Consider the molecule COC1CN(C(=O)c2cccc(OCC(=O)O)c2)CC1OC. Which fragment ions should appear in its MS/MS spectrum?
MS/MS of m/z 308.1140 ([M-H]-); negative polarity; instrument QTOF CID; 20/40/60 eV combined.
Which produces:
# large, > 30 %
250.109
# medium, 5–30 %
93.035 / 186.056 / 308.115
# small, ≤ 5 %
92.027 / 148.041 / 184.041 / 218.082
CCS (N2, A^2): 171.0
